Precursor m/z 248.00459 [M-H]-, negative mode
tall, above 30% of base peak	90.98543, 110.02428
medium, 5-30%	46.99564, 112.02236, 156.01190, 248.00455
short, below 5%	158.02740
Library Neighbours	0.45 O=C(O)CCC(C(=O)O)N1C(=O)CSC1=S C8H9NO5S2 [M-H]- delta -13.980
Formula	C8H11NO4S2
Name	Erdosteine
Smiles	O=C(O)CSCC(=O)NC1CCSC1=O
Instrument	Orbitrap ID-X
Collision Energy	NCE 20
